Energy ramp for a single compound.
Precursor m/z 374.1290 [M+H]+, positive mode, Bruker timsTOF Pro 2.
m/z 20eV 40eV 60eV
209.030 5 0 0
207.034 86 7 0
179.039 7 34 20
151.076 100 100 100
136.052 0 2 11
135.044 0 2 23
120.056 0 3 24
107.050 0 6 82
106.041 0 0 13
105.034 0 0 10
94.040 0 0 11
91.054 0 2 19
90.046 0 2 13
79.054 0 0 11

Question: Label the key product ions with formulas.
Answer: 207.034 C8H7N4OS+, 179.039 C7H7N4S+, 151.076 C9H11O2+, 135.044 C8H7O2+, 107.050 C7H7O+, 106.041 C5H4N3+, 94.040 C4H4N3+, 91.054 C7H7+
Question: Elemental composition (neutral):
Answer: C17H19N5O3S
Question: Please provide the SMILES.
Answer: COc1ccc(CNC(=O)C(C)Sc2ncc(C#N)c(N)n2)cc1OC
